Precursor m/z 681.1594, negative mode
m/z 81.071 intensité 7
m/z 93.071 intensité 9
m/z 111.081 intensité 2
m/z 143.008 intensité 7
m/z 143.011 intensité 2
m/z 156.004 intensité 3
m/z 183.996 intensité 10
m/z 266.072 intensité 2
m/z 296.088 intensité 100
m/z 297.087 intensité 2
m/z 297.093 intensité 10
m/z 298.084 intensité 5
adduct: [2M-H]-
neutral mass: 341.0830
formula: C16H17ClFNO4
smiles: O=C(O)C(NC(=O)C1CC12CCOCC2)c1ccc(Cl)c(F)c1
name: 2-(4-chloro-3-fluorophenyl)-2-({6-oxaspiro[2.5]octan-1-yl}formamido)acetic acid
instrument: Bruker timsTOF Pro 2
collision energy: 60 eV
ccs: 252.8
